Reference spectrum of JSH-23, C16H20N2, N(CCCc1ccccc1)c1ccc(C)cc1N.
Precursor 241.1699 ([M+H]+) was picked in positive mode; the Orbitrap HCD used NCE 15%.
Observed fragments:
[241.1699 [100]  122.0839 [13]  123.0917 [7]  91.0542 [3]]
